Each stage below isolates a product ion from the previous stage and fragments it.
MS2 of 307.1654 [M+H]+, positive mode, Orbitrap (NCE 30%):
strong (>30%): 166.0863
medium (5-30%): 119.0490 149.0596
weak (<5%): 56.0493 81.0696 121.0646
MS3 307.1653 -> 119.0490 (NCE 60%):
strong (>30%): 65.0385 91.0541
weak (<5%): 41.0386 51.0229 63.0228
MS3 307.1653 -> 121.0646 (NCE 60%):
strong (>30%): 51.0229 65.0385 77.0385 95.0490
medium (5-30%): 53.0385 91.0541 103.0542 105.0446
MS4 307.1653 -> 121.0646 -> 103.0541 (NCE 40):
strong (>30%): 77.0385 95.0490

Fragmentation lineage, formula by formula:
C16H23N2O4+ -(C8H16N2O3)-> C8H7O+
C16H23N2O4+ -(C8H14N2O3)-> C8H9O+ -(H2O)-> C8H7+
Q: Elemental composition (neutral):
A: C16H22N2O4
Q: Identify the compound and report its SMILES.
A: O=C(NCC1COc2ccccc2O1)NC1CCC(O)CC1
